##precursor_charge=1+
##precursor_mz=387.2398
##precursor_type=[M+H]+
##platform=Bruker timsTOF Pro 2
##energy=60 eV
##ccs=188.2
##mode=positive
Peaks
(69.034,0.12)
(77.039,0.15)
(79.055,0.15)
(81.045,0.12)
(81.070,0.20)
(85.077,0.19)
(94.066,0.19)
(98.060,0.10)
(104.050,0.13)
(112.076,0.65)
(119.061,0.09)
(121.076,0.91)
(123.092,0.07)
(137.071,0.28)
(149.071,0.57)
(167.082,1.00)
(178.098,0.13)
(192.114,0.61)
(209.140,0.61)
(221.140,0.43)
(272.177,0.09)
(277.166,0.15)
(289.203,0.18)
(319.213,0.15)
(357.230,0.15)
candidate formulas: C21H30N4O3 (+1.9 ppm), C13H35ClN8OS (-4.6 ppm), C21H30F4N2 (-5.1 ppm); 51 CHNOPSFCl formulas within 10 ppm
formula: C21H30N4O3
precursor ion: C21H31N4O3+
smiles: C(=O)(C1CCc2cncn2C1)N1CCN(C(=O)C2CC2)C2(CCOCC2)CC1
name: 7-cyclopropanecarbonyl-10-{5H,6H,7H,8H-imidazo[1,5-a]pyridine-6-carbonyl}-3-oxa-7,10-diazaspiro[5.6]dodecane
